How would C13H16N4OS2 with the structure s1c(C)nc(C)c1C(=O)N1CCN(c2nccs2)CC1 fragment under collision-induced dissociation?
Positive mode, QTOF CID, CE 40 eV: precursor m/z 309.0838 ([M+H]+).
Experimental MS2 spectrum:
strong (>30%): 140.0169 [C6H6NOS+] 112.0219 [C5H6NS+]
medium (5-30%): 70.9957
